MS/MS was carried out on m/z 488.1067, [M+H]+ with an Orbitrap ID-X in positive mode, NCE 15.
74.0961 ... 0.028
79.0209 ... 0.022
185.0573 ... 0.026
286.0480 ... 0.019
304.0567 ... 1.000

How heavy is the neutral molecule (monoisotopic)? 487.0991
Provide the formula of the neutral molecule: C23H16F3N3O6
Give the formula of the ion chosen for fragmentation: C23H17F3N3O6+
Deduced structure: Cn1c(=O)oc2cc(-n3cc(C(=O)O)c(=O)n(C4CCc5c4cccc5C(F)(F)F)c3=O)ccc21
Compound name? Fulacimstat
